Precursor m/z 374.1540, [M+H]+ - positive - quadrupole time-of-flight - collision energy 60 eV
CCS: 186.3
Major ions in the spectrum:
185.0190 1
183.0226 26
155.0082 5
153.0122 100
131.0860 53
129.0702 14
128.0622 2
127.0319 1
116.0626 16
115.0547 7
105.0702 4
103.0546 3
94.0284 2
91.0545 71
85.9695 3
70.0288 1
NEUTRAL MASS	373.1460
PRECURSOR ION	C19H24N3O3S+
FRAGMENTS	183.0226 C7H7N2O2S+; 153.0122 C6H5N2OS+; 131.0860 C10H11+; 116.0626 C9H8+; 91.0545 C7H7+
DIAGNOSTIC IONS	91.0545 = benzyl/tropylium
FORMULA	C19H23N3O3S
RDBE	10
GROUPS	urea, benzene ring, morpholine, thiazole
SMILES	C1COC(CCc2ccccc2)CN1C(=O)Nc1nc2c(s1)COCC2
